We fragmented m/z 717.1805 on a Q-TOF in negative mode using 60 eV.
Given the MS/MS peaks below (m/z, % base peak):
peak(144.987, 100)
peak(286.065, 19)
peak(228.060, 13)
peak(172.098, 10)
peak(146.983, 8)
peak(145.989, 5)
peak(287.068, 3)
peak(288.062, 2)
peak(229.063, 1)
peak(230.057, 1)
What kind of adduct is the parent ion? [2M-H]-
What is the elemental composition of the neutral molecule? C16H19ClFNO5
Compound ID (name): 3-[2-(3-chloro-4-fluorophenoxy)-N-(oxan-4-yl)acetamido]propanoic acid
Structure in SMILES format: O=C(O)CCN(C(=O)COc1ccc(F)c(Cl)c1)C1CCOCC1
